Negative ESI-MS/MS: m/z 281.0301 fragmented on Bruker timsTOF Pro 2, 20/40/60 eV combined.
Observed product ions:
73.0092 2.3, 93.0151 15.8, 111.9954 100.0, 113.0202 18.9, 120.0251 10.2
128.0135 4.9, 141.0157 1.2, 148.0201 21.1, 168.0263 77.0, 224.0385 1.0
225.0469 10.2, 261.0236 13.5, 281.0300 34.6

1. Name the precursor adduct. [M-H]-
2. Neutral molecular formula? C13H9ClF2N2O
3. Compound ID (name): 3-chloro-N-[(2,4-difluorophenyl)methyl]pyridine-4-carboxamide
4. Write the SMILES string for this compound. O=C(NCc1ccc(F)cc1F)c1ccncc1Cl
